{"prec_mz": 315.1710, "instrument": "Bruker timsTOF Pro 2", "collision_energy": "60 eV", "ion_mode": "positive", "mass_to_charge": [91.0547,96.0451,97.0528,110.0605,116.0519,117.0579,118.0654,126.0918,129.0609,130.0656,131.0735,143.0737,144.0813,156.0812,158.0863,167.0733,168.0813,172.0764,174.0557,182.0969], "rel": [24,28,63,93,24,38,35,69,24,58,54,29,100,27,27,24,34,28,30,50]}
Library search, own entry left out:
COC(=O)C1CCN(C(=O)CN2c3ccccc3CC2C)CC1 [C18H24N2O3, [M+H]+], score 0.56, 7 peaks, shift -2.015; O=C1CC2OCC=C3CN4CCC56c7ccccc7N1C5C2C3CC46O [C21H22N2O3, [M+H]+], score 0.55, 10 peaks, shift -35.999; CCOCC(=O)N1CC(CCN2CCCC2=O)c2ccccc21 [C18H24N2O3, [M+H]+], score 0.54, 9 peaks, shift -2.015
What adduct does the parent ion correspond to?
[M+H]+
Which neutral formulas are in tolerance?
C11H28ClN4O2P (-0.4 ppm), C18H22N2O3 (+2.2 ppm), C17H27ClO3 (-3.7 ppm), C12H23N6O2P (+5.5 ppm), C16H21F3N2O (+9.9 ppm); 36 CHNOPSFCl formulas within 10 ppm
Identify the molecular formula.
C18H22N2O3
Key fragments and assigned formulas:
144.0813 C10H10N+, 130.0656 C9H8N+, 126.0918 C7H12NO+, 110.0605 C6H8NO+, 97.0528 C5H7NO+
Moieties:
carboxylic acid; aniline nitrogen; benzene ring
Molecular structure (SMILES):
CCCc1nc(C)c(CN2CCCc3c(C(=O)O)cccc32)o1
